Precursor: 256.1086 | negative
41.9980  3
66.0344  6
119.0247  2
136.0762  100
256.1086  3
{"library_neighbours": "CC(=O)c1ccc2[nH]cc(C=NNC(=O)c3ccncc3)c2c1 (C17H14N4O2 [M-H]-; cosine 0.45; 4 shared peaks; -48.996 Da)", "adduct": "[M-H]-", "neutral_mass": "257.1164", "candidate_formulas": "C14H15N3O2 (-2.1 ppm), C9H15F4N3O (+2.9 ppm), C7H12FN9O (+3.9 ppm), C7H15N9S (-4.8 ppm); 7 CHNOPSFCl formulas within 5 ppm", "formula": "C14H15N3O2", "rdbe": "9", "smiles": "O=C(Nc1ccncc1)N1CCCC1c1ccco1", "name": "2-(furan-2-yl)-N-(pyridin-4-yl)pyrrolidine-1-carboxamide", "instrument": "Orbitrap ID-X", "collision_energy": "NCE 30%"}
